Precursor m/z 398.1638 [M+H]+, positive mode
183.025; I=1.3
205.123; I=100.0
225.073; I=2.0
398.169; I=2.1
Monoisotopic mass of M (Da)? 397.1559
Possible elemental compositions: C19H27NO6S (+1.5 ppm), C20H23N5O2S (-1.8 ppm), C15H21ClFN9O (+5.9 ppm), C12H27F4N5OS2 (-7.0 ppm); 104 CHNOPSFCl formulas within 10 ppm
Formula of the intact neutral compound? C19H27NO6S
MS2 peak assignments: 205.123 C13H17O2+
Substructures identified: ester; amide; sulfone; phenol; benzene ring
Molecular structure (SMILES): C1CC(NC(=O)COC(=O)c2cc(C(C)C)cc(C(C)C)c2O)CS1(=O)=O
Instrument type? Bruker timsTOF Pro 2
CE: 40 eV
CCS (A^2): 204.2
